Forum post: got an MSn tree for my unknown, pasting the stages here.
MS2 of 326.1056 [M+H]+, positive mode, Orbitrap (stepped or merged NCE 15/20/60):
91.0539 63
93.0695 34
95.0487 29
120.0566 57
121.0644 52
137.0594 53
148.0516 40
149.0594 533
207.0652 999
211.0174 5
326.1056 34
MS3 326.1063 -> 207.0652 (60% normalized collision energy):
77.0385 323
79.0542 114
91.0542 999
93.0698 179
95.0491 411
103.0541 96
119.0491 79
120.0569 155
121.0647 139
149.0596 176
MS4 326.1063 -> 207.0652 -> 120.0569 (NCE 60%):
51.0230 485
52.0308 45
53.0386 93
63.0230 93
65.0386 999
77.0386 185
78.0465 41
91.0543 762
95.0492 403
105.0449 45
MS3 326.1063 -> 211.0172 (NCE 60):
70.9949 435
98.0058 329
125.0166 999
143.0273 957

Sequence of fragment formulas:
C15H20NO5S+ -(C4H9NOS)-> C11H11O4+ -(C3H3O3)-> C8H8O+
Q: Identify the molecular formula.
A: C15H19NO5S
Q: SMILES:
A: Cc1cc(C(=O)N2CC[S+]([O-])CC2)cc(C)c1OCC(=O)O
